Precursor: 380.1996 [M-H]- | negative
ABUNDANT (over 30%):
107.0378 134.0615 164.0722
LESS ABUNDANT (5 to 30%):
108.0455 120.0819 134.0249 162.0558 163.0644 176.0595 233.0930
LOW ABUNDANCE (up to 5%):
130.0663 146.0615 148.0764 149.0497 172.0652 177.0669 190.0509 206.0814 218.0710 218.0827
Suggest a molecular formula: C22H27N3O3
Annotated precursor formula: C22H26N3O3-
Major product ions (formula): 164.0722 C9H10NO2-, 134.0615 C8H8NO-, 107.0378 C6H5NO-
In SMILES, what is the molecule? N(C(=O)CC)c1ccc(O)c(C(=O)N2CCN(c3cccc(C)c3C)CC2)c1
Instrument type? Bruker timsTOF Pro 2
Which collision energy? 60 eV
Collision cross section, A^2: 206.3
